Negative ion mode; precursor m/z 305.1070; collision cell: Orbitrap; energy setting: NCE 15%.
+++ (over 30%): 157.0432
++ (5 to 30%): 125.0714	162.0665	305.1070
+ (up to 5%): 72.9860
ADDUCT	[M-H]-
FORMULA	C14H18N4O2S
SMILES	C(#N)c1c(C)cc(C)n(NC(=S)NC(=O)CC(C)C)c1=O
